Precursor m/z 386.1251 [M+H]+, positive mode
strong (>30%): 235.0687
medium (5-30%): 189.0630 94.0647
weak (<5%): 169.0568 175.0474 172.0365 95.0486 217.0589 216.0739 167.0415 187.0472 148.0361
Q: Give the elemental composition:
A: C16H18F3N5OS
Q: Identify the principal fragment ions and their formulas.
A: 235.0687 C12H9F2N2O+, 189.0630 C8H8F3N2+, 169.0568 C8H7F2N2+
Q: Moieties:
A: amide, piperazine, imidazole, thiazole, trifluoromethyl
Q: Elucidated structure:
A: O=C(c1nc(C(F)(F)F)n2c1CCCC2)N1CCN(c2nccs2)CC1
Q: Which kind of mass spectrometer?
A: Orbitrap ID-X
Q: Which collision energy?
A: 60% (normalized)
